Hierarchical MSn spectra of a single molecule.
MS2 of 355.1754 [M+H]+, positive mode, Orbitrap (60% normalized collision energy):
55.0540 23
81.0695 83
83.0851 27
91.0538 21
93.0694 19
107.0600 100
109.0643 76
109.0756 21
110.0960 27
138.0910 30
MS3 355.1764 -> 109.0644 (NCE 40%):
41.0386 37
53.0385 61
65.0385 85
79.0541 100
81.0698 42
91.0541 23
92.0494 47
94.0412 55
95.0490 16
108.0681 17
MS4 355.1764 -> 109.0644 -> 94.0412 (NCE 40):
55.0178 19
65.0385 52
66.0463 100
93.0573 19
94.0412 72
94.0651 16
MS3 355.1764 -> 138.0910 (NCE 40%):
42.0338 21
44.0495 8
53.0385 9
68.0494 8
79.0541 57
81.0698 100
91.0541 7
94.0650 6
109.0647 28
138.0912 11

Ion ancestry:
C19H23N4O3+ -(C12H14N4O2)-> C7H9O+ -(CH3)-> C6H6O+
C19H23N4O3+ -(C11H11N3O2)-> C8H12NO+
{"formula": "C19H22N4O3", "smiles": "Cc1oncc1C(=O)Nc1ccc(NC(=O)C2CC23CCNCC3)cc1"}
